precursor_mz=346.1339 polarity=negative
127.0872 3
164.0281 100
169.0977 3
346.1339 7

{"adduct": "[M-H]-", "formula": "C16H21N5O2S", "smiles": "CC(=O)N1CCN(C(=O)CCNc2ncnc3scc(C)c23)CC1", "name": "1-(4-acetylpiperazin-1-yl)-3-({5-methylthieno[2,3-d]pyrimidin-4-yl}amino)propan-1-one", "instrument": "Orbitrap ID-X", "collision_energy": "NCE 20%"}
